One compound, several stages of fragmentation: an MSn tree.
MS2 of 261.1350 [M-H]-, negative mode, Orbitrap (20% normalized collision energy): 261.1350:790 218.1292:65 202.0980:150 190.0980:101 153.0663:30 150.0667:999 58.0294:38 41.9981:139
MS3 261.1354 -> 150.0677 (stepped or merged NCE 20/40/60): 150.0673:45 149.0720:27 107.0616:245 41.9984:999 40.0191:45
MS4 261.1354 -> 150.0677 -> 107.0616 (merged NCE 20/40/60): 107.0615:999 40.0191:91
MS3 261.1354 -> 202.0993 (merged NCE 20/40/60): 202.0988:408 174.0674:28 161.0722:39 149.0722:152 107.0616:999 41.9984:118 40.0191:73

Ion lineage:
C13H17N4O2- -(C6H9NO)-> C7H8N3O- -(CHNO)-> C6H7N2-
C13H17N4O2- -(C2H5NO)-> C11H12N3O-
FORMULA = C13H18N4O2
SMILES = C1CCC1(CC(N)=O)NC(=O)c1cnc(C)nc1C
